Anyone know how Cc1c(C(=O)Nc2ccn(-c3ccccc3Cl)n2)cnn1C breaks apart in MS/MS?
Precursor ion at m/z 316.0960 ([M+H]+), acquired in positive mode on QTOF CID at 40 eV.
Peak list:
(82.030, 3); (97.077, 29); (120.057, 3); (123.056, 100); (142.054, 7); (177.023, 5); (194.049, 3); (216.033, 3); (220.029, 9); (233.061, 3); (244.028, 4); (298.087, 33)
CCS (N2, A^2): 173.2
